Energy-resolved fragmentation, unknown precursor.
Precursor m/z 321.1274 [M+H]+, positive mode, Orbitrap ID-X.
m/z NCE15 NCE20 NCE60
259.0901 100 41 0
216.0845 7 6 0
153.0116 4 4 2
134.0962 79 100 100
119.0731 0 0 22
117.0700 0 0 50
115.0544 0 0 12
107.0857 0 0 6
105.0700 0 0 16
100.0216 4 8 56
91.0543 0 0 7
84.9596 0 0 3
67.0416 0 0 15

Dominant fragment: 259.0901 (C14H15N2OS+) at low energy, 134.0962 (C9H12N+) at high energy.
1. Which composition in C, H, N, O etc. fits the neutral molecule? C16H20N2O3S
2. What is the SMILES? Cc1ccc(C(CNC(=O)Nc2cccs2)OCCO)cc1
